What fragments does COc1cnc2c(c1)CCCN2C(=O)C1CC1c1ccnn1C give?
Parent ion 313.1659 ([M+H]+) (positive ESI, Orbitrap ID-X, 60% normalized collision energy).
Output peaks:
68.049 (4, C4H6N+), 80.049 (14, C5H6N+), 93.057 (4, C6H7N+), 94.065 (21, C6H8N+), 105.044 (5, C6H5N2+), 109.076 (50, C6H9N2+), 121.076 (60, C7H9N2+), 134.047 (5, C7H6N2O+), 137.071 (16, C7H9N2O+), 149.071 (52, C8H9N2O+), 150.078 (11, C8H10N2O+), 162.078 (8, C9H10N2O+), 165.102 (59, C9H13N2O+), 177.066 (9, C9H9N2O2+), 190.073 (50, C10H10N2O2+), 205.097 (100, C11H13N2O2+)
